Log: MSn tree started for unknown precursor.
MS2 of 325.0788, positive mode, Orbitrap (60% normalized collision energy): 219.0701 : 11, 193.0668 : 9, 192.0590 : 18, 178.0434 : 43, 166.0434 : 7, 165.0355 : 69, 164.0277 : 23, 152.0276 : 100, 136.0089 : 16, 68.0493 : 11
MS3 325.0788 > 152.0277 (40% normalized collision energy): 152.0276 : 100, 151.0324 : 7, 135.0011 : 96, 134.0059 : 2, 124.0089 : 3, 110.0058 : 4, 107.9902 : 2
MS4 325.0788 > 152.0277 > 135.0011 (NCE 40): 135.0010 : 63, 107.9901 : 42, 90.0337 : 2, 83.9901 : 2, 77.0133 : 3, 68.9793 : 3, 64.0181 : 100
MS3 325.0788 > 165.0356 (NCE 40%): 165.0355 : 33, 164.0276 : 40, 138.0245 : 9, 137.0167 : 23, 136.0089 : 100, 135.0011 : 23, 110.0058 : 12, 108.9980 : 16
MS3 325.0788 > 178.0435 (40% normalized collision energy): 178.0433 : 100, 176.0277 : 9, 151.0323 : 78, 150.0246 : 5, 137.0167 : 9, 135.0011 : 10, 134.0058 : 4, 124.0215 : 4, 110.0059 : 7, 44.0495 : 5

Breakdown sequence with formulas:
C13H17N4O2S2+ -(C7H11NO2S)-> C6H6N3S+ -(H3N)-> C6H3N2S+
C13H17N4O2S2+ -(C6H10NO2S)-> C7H7N3S+
C13H17N4O2S2+ -(C5H9NO2S)-> C8H8N3S+
Adduct	[M+H]+
Formula	C13H16N4O2S2
Smiles	O=S(=O)(C1CC1)N1CCN(c2ncnc3sccc23)CC1
